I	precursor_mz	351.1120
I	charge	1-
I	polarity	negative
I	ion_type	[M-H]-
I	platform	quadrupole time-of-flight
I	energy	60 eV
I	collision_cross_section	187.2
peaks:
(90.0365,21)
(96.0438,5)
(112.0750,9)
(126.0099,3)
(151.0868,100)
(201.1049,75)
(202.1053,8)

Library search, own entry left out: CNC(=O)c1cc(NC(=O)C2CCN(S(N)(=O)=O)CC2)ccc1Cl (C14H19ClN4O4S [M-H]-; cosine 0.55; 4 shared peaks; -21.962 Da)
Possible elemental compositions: C17H21ClN2O4 (+0.8 ppm), C19H12N8 (+2.2 ppm), C10H20N6O6S (+7.9 ppm), C13H16F4N4O3 (+9.7 ppm); 88 CHNOPSFCl formulas within 10 ppm
What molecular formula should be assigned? C17H21ClN2O4
Q: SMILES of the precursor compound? CCCC(=O)N1CCCC(C(=O)Nc2ccc(Cl)c(C(=O)O)c2)C1
